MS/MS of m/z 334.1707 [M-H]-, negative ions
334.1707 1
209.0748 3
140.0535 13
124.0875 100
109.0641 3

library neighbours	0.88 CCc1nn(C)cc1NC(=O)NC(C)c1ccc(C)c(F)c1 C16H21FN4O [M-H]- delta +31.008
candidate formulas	C16H25N5OS (0.0 ppm), C14H27FN3O3P (+1.7 ppm), C14H30N3O2PS (-4.9 ppm); 14 CHNOPSFCl formulas within 5 ppm
formula	C16H25N5OS
fragments	209.0748 C10H13N2OS-; 140.0535 C7H10NS-; 124.0875 C6H10N3-
smiles	CCc1cc(NC(=O)NC(C)c2nc(C(C)(C)C)cs2)n(C)n1
instrument	Orbitrap ID-X
collision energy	30% (normalized)
